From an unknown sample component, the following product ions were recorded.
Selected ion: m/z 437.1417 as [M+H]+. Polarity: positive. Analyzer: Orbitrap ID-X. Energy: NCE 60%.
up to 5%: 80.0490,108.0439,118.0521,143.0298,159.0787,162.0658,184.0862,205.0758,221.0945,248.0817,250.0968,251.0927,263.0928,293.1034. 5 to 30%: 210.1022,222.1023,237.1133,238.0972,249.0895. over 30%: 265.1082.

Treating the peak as [M+H]+ leaves a neutral of 437.1417 - 1.0073 = 436.1344 Da.
Formula: C23H18F2N4O3, -0.6 ppm, RDBE 16 (one of 128 candidates at 5 ppm).
Fragments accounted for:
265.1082 C15H13N4O+, loss of C8H6F2O2
238.0972 C14H12N3O+, loss of C9H7F2NO2
237.1133 C14H13N4+, loss of C9H6F2O3
222.1023 C14H12N3+, loss of C9H7F2NO3
210.1022 C13H12N3+, loss of C10H7F2NO3
Fragment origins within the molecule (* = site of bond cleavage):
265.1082 *N1CCc2c(nc3cc(-c4ccccc4)[nH]n3c2=O)C1
ID: O=C(COc1ccc(F)c(F)c1)N1CCc2c(nc3cc(-c4ccccc4)[nH]n3c2=O)C1  FORMULA: C23H18F2N4O3
